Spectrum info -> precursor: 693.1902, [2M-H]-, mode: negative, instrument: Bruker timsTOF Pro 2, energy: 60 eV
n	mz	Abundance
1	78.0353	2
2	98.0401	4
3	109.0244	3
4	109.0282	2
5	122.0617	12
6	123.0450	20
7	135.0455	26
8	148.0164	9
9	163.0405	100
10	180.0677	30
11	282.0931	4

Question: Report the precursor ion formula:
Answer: C30H31F6N2O10-
Question: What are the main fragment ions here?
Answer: 163.0405 C9H7O3-; 135.0455 C8H7O2-; 123.0450 C7H7O2-
Question: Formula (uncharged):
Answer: C15H16F3NO5
Question: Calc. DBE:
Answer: 7
Question: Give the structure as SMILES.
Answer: N1(C(=O)COc2cccc(OC)c2)CCC(C(=O)O)(C(F)(F)F)C1
